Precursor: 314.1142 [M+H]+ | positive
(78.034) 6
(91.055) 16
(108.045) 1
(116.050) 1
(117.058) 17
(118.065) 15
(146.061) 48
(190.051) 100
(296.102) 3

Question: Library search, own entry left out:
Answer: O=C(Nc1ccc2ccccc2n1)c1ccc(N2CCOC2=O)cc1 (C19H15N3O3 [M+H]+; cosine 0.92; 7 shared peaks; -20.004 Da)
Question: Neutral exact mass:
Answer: 313.1063
Question: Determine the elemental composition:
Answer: C16H15N3O4
Question: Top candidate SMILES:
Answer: COc1cccnc1NC(=O)c1ccc(N2CCOC2=O)cc1
Question: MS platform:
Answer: Bruker timsTOF Pro 2
Question: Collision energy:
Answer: 40 eV
Question: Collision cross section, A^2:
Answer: 175.3
